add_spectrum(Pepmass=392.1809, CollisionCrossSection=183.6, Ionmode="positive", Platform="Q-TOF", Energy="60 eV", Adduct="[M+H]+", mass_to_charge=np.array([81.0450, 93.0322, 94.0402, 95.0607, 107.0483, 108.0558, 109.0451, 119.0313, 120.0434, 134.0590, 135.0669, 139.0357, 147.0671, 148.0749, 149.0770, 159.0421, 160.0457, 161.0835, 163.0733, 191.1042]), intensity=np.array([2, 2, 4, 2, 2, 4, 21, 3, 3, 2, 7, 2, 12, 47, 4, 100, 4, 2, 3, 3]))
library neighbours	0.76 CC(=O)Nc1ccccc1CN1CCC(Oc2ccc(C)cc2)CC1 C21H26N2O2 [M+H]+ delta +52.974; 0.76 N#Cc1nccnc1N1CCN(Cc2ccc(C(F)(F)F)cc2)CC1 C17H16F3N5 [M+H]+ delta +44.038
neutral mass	391.1732
formula	C18H20F3N7
fragments	159.0421 C8H6F3+, 109.0451 C7H6F+
groups	tertiary amine, benzene ring, pyrimidine, trifluoromethyl
smiles	Cn1nnc2c(N3CCCN(Cc4ccc(C(F)(F)F)cc4)CC3)ncnc21
